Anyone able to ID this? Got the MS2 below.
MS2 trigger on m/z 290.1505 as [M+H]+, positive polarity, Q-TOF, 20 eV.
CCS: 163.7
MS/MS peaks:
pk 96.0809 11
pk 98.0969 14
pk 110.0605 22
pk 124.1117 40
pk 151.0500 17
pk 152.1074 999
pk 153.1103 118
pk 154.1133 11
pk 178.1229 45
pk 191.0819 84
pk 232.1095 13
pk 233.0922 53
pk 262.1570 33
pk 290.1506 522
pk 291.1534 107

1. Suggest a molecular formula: C15H19N3O3
2. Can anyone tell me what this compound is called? 1-cyclopropyl-6-(1,2-oxazole-3-carbonyl)-decahydro-1,6-naphthyridin-2-one
3. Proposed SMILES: O=C(c1ccon1)N1CCC2C(CCC(=O)N2C2CC2)C1
